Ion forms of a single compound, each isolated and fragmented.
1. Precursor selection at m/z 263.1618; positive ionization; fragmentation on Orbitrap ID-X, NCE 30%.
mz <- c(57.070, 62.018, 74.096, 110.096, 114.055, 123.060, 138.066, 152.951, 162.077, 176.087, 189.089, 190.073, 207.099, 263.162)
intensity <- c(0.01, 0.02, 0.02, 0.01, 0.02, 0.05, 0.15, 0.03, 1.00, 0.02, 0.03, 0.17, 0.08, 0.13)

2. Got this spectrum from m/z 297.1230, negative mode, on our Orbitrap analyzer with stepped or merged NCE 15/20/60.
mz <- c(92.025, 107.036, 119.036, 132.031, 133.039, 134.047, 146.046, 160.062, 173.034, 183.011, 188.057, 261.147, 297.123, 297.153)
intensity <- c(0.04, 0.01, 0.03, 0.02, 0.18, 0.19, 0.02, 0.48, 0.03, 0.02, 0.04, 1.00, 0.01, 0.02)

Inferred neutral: 262.1545 from 263.1618 as [M+H]+; 262.1536 from 297.1230 as [M+Cl]-
{"formula": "C12H18N6O", "fragments": "from the [M+Cl]- precursor, 261.147 C12H17N6O-, 188.057 C8H6N5O-, 160.062 C7H6N5-, 134.047 C5H4N5-, 133.039 C5H3N5-", "smiles": "CC(Nc1ncnc2nc[nH]c12)C(=O)NC(C)(C)C", "name": "N-tert-butyl-2-[(7H-purin-6-yl)amino]propanamide"}
